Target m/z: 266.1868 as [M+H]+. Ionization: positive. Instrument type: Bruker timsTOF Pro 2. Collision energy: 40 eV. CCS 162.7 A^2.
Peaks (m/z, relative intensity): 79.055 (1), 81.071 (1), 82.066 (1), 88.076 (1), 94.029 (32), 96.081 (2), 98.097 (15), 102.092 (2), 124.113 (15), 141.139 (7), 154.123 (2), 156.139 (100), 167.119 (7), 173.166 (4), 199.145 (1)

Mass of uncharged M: 265.1790. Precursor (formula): C14H24N3O2+. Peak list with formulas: 173.166 C9H21N2O+, 167.119 C9H15N2O+, 156.139 C9H18NO+, 141.139 C8H17N2+, 124.113 C8H14N+, 98.097 C6H12N+, 94.029 C5H4NO+. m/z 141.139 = C8H17N2+. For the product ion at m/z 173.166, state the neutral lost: C5H3NO. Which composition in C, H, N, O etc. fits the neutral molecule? C14H23N3O2. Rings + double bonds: 5. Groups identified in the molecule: amide; methoxy; tertiary amine; piperidine. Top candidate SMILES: COCCN1CCC(CNC(=O)c2ccc[nH]2)CC1.
